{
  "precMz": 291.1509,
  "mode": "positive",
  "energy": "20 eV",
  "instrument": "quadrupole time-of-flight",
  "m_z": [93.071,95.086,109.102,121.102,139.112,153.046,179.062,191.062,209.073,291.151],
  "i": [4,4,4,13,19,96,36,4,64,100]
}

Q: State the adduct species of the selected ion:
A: [M+H]+
Q: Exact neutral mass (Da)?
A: 290.1431
Q: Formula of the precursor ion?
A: C16H20FN2O2+
Q: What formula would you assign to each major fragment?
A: 209.073 C10H10FN2O2+, 179.062 C9H8FN2O+, 153.046 C7H6FN2O+
Q: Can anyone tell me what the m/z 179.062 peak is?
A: C9H8FN2O+
Q: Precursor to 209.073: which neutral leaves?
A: C6H10
Q: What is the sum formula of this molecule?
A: C16H19FN2O2
Q: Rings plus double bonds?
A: 8
Q: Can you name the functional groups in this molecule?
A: aniline nitrogen, benzene ring, aryl fluoride
Q: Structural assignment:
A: C1CCC2(C1)CC(Nc1nc3cc(F)ccc3o1)CCO2
